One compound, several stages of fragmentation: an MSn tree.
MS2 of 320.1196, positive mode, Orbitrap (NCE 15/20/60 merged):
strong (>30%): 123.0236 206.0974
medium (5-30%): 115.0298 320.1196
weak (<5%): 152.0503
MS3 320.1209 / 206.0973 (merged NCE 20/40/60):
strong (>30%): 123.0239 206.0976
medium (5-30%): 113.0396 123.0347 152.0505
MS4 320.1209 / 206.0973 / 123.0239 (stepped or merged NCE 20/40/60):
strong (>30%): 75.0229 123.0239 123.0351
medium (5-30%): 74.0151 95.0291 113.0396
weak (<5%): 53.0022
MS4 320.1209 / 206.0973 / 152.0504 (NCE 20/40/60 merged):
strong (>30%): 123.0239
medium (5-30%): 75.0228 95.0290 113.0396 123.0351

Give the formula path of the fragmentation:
C16H16F2N3O2+, minus C4H3FN2O gives C12H13FNO+, minus C5H9N gives C7H4FO+
C16H16F2N3O2+, minus C4H3FN2O gives C12H13FNO+, minus C4H6 gives C8H7FNO+
{"adduct": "[M+H]+", "formula": "C16H15F2N3O2", "smiles": "n1cc(F)cnc1OC1CCN(C(=O)c2ccccc2F)CC1"}
